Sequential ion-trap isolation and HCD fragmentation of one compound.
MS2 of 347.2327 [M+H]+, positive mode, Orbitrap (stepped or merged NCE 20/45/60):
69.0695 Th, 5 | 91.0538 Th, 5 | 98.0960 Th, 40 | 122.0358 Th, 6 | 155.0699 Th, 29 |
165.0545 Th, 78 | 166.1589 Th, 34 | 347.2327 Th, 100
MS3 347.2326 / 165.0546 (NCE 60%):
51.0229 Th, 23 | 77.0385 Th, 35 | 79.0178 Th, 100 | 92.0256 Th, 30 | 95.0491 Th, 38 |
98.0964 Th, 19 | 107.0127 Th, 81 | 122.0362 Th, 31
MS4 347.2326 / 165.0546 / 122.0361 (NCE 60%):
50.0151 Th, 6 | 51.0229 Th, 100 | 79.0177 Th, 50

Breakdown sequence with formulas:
C20H31N2O3+, minus C11H22N2 gives C9H9O3+, minus C2H3O gives C7H6O2+
Give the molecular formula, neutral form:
C20H30N2O3
Compound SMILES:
C1CC(CNC(=O)c2cc(OC)cc(OC)c2)CCN1C1CCCC1
